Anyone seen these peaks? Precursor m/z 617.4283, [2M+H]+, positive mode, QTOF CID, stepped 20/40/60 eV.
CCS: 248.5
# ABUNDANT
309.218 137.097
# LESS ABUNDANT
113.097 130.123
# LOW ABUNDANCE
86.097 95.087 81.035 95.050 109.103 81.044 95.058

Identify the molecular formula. C17H28N2O3. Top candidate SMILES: CC(NC(=O)NC(c1ccco1)C(C)(C)C)C1CCOCC1.
